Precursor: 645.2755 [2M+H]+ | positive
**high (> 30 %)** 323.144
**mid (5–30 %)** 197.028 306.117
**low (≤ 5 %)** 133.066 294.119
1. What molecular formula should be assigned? C16H22N2O3S
2. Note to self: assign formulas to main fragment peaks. 306.117 C16H20NO3S+; 197.028 C9H9O3S+
3. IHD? 7
4. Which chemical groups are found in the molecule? secondary amine, sulfonamide, benzene ring, pyrrolidine
5. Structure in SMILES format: O=S(=O)(c1ccc2c(c1)CCCO2)N1CCCC12CCNC2
6. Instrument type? Bruker timsTOF Pro 2
7. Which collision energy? 20/40/60 eV combined
8. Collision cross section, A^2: 256.6
